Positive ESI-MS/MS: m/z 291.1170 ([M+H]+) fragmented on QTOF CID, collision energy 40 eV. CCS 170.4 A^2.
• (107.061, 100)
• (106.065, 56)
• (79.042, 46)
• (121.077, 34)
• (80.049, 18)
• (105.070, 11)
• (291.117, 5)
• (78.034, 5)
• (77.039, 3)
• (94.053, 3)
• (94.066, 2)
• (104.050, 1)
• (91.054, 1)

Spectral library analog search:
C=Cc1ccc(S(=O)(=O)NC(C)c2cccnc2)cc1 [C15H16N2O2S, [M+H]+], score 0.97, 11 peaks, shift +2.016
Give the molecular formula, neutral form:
C15H18N2O2S
Identity:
2,5-dimethyl-N-[1-(pyridin-3-yl)ethyl]benzene-1-sulfonamide
Structural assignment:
Cc1ccc(C)c(S(=O)(=O)NC(C)c2cccnc2)c1
